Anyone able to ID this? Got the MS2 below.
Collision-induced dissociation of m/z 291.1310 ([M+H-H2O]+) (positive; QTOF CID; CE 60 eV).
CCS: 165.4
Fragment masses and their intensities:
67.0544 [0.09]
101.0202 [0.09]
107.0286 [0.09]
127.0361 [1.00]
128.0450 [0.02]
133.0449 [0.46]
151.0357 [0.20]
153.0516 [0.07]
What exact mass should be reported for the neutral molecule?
308.1336
Which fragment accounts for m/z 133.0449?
C9H6F+
Provide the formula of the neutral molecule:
C16H18F2N2O2
From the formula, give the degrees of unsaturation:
8
Connectivity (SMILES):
N#CC1(C(=O)NCC(O)Cc2ccc(F)cc2F)CCCC1
